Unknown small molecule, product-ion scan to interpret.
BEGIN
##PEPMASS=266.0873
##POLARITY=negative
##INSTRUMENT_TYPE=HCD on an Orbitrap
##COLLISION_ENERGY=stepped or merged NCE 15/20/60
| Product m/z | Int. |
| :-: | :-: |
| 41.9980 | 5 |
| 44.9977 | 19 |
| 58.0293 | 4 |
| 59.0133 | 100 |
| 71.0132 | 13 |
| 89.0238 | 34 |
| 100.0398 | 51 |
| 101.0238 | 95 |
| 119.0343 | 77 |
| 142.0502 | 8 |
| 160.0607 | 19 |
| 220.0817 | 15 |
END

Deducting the [M+HCOO]- adduct from the precursor gives 266.0873 - 44.9982 = 221.0891 Da.
3 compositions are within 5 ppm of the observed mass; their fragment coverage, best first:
C8H15NO6 -3.8 ppm, 100%
C9H16FNO2S +2.3 ppm, 97%
C7H10F3N5 +1.2 ppm, 44%
Record: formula C8H15NO6; mass accuracy -3.8 ppm; RDBE 2; chosen by fragment support.
Product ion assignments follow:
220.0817 C8H14NO6-, loss of formic acid from the adduct (CH2O2)
160.0607 C6H10NO4-, loss of C3H6O4
142.0502 C6H8NO3-, loss of C3H8O5
119.0343 C4H7O4-, loss of C5H9NO4
101.0238 C4H5O3-, loss of C5H11NO5
100.0398 C4H6NO2-, loss of C5H10O6
89.0238 C3H5O3-, loss of C6H11NO5
71.0132 C3H3O2-, loss of C6H13NO6
59.0133 C2H3O2-, loss of C7H13NO6
Natural-product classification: Carbohydrates > Aminosugars and aminoglycosides > Aminosugars
All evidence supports C8H15NO6 with the connectivity CC(=O)NC(C=O)C(O)C(O)C(O)CO.
